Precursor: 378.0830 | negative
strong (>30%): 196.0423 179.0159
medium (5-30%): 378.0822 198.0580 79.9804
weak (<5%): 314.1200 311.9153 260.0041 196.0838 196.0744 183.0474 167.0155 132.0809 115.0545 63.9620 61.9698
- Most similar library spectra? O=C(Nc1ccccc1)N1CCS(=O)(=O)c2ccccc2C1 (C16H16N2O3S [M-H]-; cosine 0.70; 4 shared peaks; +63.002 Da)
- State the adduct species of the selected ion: [M-H]-
- Which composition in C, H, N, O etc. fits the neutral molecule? C18H21NO4S2
- Interpreted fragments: 260.0041 C9H10NO4S2-, 198.0580 C9H12NO2S-, 196.0423 C9H10NO2S-, 179.0159 C9H7O2S-, 79.9804 H2NO2S-
- Structure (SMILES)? Cc1ccc(CCS(=O)(=O)NC2CS(=O)(=O)Cc3ccccc32)cc1
- Which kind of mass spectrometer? Orbitrap ID-X
- Energy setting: NCE 20
